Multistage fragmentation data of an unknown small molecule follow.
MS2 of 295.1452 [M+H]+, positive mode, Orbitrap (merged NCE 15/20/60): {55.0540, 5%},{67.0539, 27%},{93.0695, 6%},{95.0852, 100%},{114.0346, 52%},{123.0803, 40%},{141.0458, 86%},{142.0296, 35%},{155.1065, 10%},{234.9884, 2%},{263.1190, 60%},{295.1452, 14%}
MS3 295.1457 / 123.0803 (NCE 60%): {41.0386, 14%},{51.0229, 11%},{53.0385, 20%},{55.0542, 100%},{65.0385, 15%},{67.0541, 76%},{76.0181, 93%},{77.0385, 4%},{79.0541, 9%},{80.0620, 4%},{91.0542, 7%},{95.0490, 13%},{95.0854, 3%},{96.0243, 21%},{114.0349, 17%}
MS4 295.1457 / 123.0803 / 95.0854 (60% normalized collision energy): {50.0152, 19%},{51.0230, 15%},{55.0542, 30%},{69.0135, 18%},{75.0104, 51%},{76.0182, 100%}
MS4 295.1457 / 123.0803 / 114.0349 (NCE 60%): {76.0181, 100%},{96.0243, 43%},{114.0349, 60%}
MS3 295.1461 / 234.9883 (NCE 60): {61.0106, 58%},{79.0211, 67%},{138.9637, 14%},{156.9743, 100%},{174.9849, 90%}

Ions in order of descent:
C15H20FN2O3+, minus C7H9FN2O2 gives C8H11O+, minus CO gives C7H11+
formula	C15H19FN2O3
smiles	C(=O)(OC)C1CCCCC1(C)NC(=O)c1ccc(F)cn1
